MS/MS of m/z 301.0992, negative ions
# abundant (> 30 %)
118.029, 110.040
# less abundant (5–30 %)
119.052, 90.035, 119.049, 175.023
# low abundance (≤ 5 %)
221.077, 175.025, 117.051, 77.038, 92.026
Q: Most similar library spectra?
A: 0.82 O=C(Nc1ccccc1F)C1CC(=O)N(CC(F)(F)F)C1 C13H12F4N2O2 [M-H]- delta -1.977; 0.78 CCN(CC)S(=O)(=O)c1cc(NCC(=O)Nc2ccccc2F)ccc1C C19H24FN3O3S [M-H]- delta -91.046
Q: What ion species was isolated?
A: [M-H]-
Q: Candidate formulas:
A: C16H15FN2O3 (-0.6 ppm), C15H20ClFO3 (-6.7 ppm), C16H18N2O2S (-8.0 ppm), C14H12F2N6 (-8.9 ppm); 50 CHNOPSFCl formulas within 10 ppm
Q: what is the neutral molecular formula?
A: C16H15FN2O3
Q: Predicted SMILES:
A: c1ccc(NC(=O)CNC(=O)c2ccccc2OC)c(F)c1
Q: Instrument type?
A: Bruker timsTOF Pro 2
Q: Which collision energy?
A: 40 eV
Q: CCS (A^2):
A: 170.3
